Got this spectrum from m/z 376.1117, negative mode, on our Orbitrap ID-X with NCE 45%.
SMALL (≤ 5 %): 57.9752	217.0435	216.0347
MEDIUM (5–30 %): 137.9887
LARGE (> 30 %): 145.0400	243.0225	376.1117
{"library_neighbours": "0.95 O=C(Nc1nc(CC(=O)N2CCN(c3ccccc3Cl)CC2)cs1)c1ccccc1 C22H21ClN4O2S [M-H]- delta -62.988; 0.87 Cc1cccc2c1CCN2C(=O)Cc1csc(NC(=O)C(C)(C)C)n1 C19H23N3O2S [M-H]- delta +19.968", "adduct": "[M-H]-", "formula": "C21H19N3O2S", "fragments": "243.0225 C12H7N2O2S-; 217.0435 C11H9N2OS-; 137.9887 C5H2N2OS-", "rdbe": "14", "smiles": "c1cccc2c1N(C(=O)Cc1csc(NC(=O)c3ccccc3)n1)CCC2"}
